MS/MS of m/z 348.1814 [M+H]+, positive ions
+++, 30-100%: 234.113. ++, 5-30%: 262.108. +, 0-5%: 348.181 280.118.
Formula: C19H25NO5
Fragments: 280.118 C14H18NO5+, 262.108 C14H16NO4+, 234.113 C13H16NO3+
Smiles: O=C(O)CC1CN(C(=O)C(OC2CCCC2)c2ccccc2)CCO1
Instrument: Bruker timsTOF Pro 2
Collision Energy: 20 eV
Ccs: 181.2
